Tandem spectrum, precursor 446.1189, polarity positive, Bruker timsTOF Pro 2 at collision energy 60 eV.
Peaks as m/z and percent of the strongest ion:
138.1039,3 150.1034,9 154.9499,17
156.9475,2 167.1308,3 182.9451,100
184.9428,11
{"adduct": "[M+H]+", "formula": "C20H24BrN5O2", "smiles": "O=C(c1ccc(Br)cc1)N1CCCC1C(=O)NCc1nnc2n1CCCCC2"}
